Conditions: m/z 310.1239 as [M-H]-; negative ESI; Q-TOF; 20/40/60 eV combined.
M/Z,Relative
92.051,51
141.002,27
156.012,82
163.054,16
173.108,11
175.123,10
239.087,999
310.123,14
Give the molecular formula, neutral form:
C14H21N3O3S
Elucidated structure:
CCNC(=O)N1CCCC(NS(=O)(=O)c2ccccc2)C1
What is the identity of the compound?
3-benzenesulfonamido-N-ethylpiperidine-1-carboxamide
